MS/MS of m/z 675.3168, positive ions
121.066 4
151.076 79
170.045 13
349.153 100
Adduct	[2M+Na]+
Formula	C19H22N2O3
Fragments	349.153 C19H22N2NaO3+; 151.076 C9H11O2+; 121.066 C8H9O+
Groups	amide, methoxy, benzene ring, pyridine
Smiles	COc1ccc(CN(C(=O)c2cccc(C)n2)C2CC2)c(OC)c1
Instrument	Bruker timsTOF Pro 2
Collision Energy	60 eV
Ccs	261.9
